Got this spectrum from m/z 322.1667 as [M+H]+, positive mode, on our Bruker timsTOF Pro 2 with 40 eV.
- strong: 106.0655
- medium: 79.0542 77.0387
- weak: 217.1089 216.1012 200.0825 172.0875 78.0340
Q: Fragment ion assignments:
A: 217.1089 C11H13N4O+, 200.0825 C11H10N3O+, 172.0875 C10H10N3+, 106.0655 C7H8N+, 77.0387 C6H5+
Q: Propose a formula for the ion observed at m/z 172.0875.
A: C10H10N3+
Q: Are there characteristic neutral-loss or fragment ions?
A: 77.0387 = phenyl
Q: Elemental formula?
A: C18H19N5O
Q: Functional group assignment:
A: amide, aniline nitrogen, benzene ring, pyridine, pyrazole
Q: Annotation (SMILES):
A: Cc1cnn(-c2ccc(C(N)=O)cc2NCc2cccnc2C)c1
